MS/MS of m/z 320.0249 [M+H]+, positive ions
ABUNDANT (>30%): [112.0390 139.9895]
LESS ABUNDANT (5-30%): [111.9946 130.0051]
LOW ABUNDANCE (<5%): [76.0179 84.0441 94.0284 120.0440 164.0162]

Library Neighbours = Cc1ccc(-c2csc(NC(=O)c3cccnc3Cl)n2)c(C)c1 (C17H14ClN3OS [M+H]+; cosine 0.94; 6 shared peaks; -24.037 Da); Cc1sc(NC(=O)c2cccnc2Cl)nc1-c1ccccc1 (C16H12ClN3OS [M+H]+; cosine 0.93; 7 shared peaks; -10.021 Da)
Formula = C14H10ClN3O2S
Fragments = 139.9895 C6H3ClNO+; 111.9946 C5H3ClN+; 76.0179 C5H2N+
Groups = amide; methoxy; benzene ring; pyridine; thiazole; aryl chloride
Smiles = COc1ccc2nc(NC(=O)c3cccnc3Cl)sc2c1
Instrument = Orbitrap ID-X
Collision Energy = NCE 60
